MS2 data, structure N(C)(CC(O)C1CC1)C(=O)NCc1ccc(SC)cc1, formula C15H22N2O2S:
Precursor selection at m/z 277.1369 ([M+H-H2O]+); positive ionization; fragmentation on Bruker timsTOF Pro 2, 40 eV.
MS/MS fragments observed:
98.0969 (5, C6H12N+), 121.0112 (3, C7H5S+), 122.0191 (20, C7H6S+), 137.0427 (100, C8H9S+)
